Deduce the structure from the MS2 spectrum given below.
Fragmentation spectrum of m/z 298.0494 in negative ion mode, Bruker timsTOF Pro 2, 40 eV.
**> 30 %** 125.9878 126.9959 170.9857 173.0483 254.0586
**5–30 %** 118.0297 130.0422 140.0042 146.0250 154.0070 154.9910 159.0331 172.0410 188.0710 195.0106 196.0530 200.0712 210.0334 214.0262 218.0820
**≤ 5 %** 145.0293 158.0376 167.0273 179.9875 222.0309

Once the [M-H]- adduct is accounted for, M = 298.0494 + 1.0073 = 299.0567 Da.
Taking C13H14ClNO5 from the 53 candidates at 10 ppm (+2.1 ppm error, RDBE 7).
Key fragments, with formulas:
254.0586 C12H13ClNO3-, loss of carbon dioxide (CO2)
173.0483 C10H7NO2-, loss of C3H6ClO3
159.0331 C9H5NO2-, loss of C4H8ClO3
146.0250 C8H4NO2-, loss of C5H9ClO3
140.0042 C7H5ClO-, loss of C6H8NO4
126.9959 C6H4ClO-, loss of C7H9NO4
125.9878 C6H3ClO-, loss of C7H10NO4
Possible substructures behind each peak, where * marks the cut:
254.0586 *CC1CN(C(=O)c2cc(O)ccc2Cl)CCO1
140.0042 *C(=O)c1cc(*)ccc1Cl
126.9959 *c1cc(O)ccc1Cl
125.9878 *c1cc(O)ccc1Cl
Result: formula C13H14ClNO5, SMILES O=C(O)CC1CN(C(=O)c2cc(O)ccc2Cl)CCO1
